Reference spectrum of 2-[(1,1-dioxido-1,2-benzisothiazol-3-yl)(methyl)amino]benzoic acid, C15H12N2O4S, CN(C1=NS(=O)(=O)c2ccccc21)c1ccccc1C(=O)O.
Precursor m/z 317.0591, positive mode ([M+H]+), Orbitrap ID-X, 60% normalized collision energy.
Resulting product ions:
abundant: m/z 104.049	105.057	132.044
less abundant: m/z 299.049	120.044	95.049	133.052	235.087	220.063	105.033	91.054
